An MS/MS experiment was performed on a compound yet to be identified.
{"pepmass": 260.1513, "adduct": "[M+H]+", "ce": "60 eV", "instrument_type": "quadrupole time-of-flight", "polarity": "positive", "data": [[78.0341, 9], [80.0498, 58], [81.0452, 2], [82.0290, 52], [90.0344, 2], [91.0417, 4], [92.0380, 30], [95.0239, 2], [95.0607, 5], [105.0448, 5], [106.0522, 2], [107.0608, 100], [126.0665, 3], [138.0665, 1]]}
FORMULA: C13H17N5O
SMILES: CCOc1cc(N(C)Cc2ccc(N)nc2)ncn1
NAME: N-[(6-aminopyridin-3-yl)methyl]-6-ethoxy-N-methylpyrimidin-4-amine
